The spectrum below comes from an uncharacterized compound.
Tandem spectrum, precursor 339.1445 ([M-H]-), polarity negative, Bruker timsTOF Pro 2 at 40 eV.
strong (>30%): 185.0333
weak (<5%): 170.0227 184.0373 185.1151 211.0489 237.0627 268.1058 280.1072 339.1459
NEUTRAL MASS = 340.1511
PRECURSOR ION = C16H18F3N4O-
FRAGMENTS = 280.1072 C14H13F3N3-; 211.0489 C10H6F3N2-; 185.0333 C8H4F3N2-
FORMULA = C16H19F3N4O
RDBE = 8
GROUPS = amide; tertiary amine; aniline nitrogen; nitrile; benzene ring; piperidine; trifluoromethyl
SMILES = CNC(=O)CN1CCC(Nc2ccc(C#N)c(C(F)(F)F)c2)CC1
